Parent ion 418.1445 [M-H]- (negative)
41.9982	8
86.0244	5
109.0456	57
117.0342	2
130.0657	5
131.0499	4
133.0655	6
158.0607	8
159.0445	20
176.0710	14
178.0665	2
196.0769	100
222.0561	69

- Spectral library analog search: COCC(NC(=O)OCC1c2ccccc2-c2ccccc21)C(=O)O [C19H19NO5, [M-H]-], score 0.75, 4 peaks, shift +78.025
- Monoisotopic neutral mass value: 419.1533
- Candidate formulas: C15H28F2NO8P (-0.7 ppm), C25H22FNO4 (-3.6 ppm), C20H28ClF2NO2S (+4.9 ppm); 75 CHNOPSFCl formulas within 5 ppm
- Neutral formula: C25H22FNO4
- Fragment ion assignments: 176.0710 C10H10NO2-; 159.0445 C10H7O2-; 158.0607 C10H8NO-; 133.0655 C9H9O-; 130.0657 C9H8N-; 109.0456 C7H6F-; 86.0244 C3H4NO2-; 41.9982 CNO-
- Which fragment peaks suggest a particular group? 41.9982 = cyanate
- Which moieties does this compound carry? carboxylic acid, carbamate, benzene ring, aryl fluoride
- Elucidated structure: CC(Cc1ccccc1F)(NC(=O)OCC1c2ccccc2-c2ccccc21)C(=O)O
- Which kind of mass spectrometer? Orbitrap ID-X
- Collision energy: merged NCE 15/20/60
